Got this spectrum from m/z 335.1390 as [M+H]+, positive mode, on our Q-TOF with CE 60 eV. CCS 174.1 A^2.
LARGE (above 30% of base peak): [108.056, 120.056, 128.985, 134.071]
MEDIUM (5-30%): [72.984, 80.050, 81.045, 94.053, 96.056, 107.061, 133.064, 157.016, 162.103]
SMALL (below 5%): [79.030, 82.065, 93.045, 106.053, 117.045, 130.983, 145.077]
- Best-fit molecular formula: C15H19ClN6O
- Enter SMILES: CCn1ncc(Cl)c1C(=O)NC1CCCN(c2cccnn2)C1
